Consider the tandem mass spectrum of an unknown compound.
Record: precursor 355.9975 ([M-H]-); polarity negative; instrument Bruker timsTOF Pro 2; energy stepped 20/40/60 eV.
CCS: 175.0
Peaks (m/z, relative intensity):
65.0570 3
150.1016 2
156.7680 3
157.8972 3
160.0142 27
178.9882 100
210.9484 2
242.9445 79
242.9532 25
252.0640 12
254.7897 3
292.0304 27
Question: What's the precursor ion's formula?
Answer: C12H10ClF3NO4S-
Question: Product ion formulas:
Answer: 242.9532 C9H4ClO4S-; 178.9882 C7H3ClF3-
Question: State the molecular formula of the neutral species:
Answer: C12H11ClF3NO4S
Question: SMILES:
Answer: c1(Cl)ccc(C(F)(F)F)cc1S(=O)(=O)N1CCCC1C(=O)O
